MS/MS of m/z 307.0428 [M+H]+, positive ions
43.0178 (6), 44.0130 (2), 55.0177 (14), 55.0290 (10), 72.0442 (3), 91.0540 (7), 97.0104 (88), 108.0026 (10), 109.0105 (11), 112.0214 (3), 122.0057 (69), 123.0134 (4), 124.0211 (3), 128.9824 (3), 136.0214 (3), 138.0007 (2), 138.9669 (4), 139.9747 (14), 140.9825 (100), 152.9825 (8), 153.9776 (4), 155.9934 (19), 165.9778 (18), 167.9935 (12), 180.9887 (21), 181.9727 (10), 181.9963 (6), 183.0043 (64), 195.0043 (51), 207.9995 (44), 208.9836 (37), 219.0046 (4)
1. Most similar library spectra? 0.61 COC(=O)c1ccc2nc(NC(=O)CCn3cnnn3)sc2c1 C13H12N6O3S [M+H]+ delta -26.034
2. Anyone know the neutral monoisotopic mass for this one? 306.0358
3. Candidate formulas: C10H18Cl2FO3P (+0.2 ppm), C11H10N6OS2 (-0.7 ppm), C11H16ClN2O2PS (-1.1 ppm), C12H9F3O6 (+1.3 ppm); 39 CHNOPSFCl formulas within 5 ppm
4. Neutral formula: C11H10N6OS2
5. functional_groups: amide, thiophene, thiazole
6. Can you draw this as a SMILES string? O=C(CCn1cnnn1)Nc1nc(-c2cccs2)cs1
7. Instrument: Orbitrap ID-X
8. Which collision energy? NCE 60
